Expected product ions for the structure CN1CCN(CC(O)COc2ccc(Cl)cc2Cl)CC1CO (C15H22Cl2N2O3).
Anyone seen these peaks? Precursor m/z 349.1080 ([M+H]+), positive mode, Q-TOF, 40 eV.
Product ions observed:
349.1086 <100>; 316.0752 <24>; 288.0562 <37>; 274.0400 <45>; 262.0405 <84>; 174.9727 <24>; 171.1494 <53>; 157.1345 <26>; 144.1025 <42>; 143.1185 <26>; 113.1079 <59>; 112.0997 <42>; 111.0917 <44>; 100.0759 <43>; 84.0808 <40>; 82.0653 <34>
